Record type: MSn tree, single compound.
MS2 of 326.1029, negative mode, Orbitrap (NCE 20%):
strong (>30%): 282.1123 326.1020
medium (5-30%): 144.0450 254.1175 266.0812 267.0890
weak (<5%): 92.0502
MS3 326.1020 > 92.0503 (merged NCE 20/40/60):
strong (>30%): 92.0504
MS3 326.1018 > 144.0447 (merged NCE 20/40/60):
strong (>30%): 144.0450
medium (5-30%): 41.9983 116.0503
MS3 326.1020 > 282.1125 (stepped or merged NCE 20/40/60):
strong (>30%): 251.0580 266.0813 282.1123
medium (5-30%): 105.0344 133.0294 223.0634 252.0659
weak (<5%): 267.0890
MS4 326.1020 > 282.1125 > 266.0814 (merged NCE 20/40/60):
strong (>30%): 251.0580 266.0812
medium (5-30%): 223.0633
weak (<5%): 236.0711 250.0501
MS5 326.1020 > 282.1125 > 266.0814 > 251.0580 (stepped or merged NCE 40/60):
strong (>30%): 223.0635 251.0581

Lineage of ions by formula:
C18H16NO5- -(C12H10O5)-> C6H6N-
C18H16NO5- -(C9H10O4)-> C9H6NO-
C18H16NO5- -(CO2)-> C17H16NO3- -(CH4)-> C16H12NO3- -(CH3)-> C15H9NO3-
{"adduct": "[M-H]-", "formula": "C18H17NO5", "class": "Phenylpropanoids and polyketides > Cinnamic acids and derivatives > Cinnamic acid amides", "name": "tranilast", "smiles": "COc1ccc(C=CC(=O)Nc2ccccc2C(=O)O)cc1OC"}
